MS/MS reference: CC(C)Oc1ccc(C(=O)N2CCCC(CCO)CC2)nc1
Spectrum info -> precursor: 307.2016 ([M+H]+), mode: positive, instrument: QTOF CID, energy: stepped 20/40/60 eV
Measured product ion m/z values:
major [over 30%]:
94.0294 265.1553 307.2021
moderate [5 to 30%]:
122.0245 126.1287 144.1393 164.0715
minor [up to 5%]:
112.0401
